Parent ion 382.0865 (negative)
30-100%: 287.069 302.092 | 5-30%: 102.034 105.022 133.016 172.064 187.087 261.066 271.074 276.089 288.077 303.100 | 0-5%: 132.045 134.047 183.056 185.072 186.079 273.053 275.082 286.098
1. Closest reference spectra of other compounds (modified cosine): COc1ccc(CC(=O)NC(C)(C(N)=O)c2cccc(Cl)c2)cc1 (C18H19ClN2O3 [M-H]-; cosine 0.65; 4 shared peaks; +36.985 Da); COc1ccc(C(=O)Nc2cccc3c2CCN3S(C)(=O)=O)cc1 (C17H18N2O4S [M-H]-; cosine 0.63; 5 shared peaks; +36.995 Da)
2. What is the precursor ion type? [M-H]-
3. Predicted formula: C19H17N3O4S
4. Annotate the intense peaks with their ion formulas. 187.087 C11H11N2O-; 185.072 C11H9N2O-; 132.045 C8H6NO-; 102.034 C7H4N-
5. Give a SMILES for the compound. c1c(C#N)ccc(S(=O)(=O)Nc2ccc3c(c2)cc(C)c(=O)n3C)c1OC
6. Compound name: NI-57
7. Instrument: Orbitrap ID-X
8. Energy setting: 60% (normalized)
